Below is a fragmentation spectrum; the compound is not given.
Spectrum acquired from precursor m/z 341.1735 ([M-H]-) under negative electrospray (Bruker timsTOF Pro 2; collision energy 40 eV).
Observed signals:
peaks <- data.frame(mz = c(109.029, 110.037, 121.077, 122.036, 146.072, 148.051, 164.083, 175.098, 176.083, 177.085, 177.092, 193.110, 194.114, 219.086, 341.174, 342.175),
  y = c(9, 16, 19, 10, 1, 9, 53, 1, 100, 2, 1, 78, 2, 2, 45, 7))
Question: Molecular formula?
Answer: C17H22N6O2
Question: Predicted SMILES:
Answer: C1CCCc2c1n[nH]c2C(=O)NC1CCCN(c2ncc[nH]c2=O)C1
